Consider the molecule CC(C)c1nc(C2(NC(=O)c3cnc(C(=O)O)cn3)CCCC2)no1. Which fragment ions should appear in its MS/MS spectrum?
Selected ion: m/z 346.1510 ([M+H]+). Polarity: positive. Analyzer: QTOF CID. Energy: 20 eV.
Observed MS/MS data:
below 5%	151.015, 206.093, 216.078, 302.162
5-30%	109.077, 168.041, 190.098, 346.152
above 30% of base peak	179.119, 234.088
